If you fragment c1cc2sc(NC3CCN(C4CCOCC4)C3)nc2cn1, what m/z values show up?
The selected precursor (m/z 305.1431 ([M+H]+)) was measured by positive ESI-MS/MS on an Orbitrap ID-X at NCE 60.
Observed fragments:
peak_list = {
    43.0178: (174, "C2H3O+"),
    55.0541: (406, "C4H7+"),
    57.0698: (230, "C4H9+"),
    67.0540: (507, "C5H7+"),
    68.0493: (138, "C4H6N+"),
    70.0649: (1000, "C4H8N+"),
    82.0649: (570, "C5H8N+"),
    83.0490: (46, "C5H7O+"),
    84.0806: (226, "C5H10N+"),
    85.0646: (70, "C5H9O+"),
    108.0807: (80, "C7H10N+"),
    110.0963: (483, "C7H12N+"),
    127.0324: 101,
    137.0168: (218, "C6H5N2S+"),
    152.0278: (273, "C6H6N3S+"),
    176.0280: (447, "C8H6N3S+"),
    190.0437: (67, "C9H8N3S+"),
    192.0592: (185, "C9H10N3S+"),
    204.0594: (247, "C10H10N3S+"),
    221.0861: (109, "C10H13N4S+")
}
